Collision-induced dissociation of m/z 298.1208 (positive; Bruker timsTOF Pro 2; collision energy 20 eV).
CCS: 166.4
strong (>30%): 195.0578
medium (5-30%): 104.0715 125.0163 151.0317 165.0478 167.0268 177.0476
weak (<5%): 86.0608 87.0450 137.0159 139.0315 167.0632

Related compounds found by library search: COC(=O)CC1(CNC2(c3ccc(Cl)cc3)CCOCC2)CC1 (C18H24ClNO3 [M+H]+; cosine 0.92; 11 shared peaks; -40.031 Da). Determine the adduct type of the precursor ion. [M+H]+. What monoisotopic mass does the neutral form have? 297.1132. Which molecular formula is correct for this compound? C15H20ClNO3. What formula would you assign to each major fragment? 195.0578 C11H12ClO+, 177.0476 C11H10Cl+, 165.0478 C10H10Cl+, 125.0163 C7H6Cl+, 104.0715 C4H10NO2+. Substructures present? carboxylic acid, secondary amine, benzene ring, aryl chloride. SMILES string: c1cc(C2(NCCCC(=O)O)CCOCC2)ccc1Cl.
